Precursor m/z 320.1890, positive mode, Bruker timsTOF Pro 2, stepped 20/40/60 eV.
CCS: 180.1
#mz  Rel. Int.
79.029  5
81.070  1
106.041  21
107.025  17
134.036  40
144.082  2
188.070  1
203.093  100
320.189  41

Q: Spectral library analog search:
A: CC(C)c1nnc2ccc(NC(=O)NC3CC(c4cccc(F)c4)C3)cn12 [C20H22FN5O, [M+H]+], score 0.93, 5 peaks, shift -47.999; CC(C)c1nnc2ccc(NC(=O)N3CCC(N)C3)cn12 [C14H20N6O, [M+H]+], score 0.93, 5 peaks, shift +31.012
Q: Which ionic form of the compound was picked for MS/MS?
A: [M+H]+
Q: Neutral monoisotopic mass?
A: 319.1808
Q: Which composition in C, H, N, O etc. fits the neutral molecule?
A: C16H22FN5O
Q: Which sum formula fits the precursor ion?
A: C16H23FN5O+
Q: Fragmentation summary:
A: 203.093 C10H11N4O+, 79.029 C4H3N2+
Q: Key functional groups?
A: urea; pyridine; piperidine
Q: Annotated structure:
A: CC(C)c1nnc2ccc(NC(=O)N3CCCC(C)(F)C3)cn12
